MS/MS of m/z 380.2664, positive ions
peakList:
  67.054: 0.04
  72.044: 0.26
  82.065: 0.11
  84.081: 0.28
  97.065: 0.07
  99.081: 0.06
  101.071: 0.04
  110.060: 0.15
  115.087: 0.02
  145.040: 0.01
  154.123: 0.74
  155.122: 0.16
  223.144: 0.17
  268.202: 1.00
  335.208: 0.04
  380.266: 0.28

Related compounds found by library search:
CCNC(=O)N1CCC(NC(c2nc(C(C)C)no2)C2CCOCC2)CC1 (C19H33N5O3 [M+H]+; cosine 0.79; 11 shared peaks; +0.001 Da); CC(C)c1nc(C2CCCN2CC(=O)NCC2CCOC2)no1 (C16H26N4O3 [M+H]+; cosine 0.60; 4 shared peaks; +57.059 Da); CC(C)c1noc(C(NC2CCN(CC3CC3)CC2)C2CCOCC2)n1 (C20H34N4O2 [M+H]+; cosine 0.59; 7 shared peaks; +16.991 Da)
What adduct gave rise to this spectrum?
[M+H]+
If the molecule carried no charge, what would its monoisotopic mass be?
379.2583
Elemental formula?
C19H33N5O3
What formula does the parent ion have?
C19H34N5O3+
Fingerprint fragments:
84.081 = tetrahydropyridinium (piperidine type)
Structure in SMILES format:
CC(C)c1noc(C(NC2CCN(C(=O)N(C)C)CC2)C2CCOCC2)n1
Library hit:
N,N-dimethyl-4-{[(oxan-4-yl)[3-(propan-2-yl)-1,2,4-oxadiazol-5-yl]methyl]amino}piperidine-1-carboxamide
Instrument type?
Bruker timsTOF Pro 2
Energy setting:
stepped 20/40/60 eV
Collision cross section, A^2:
194.7
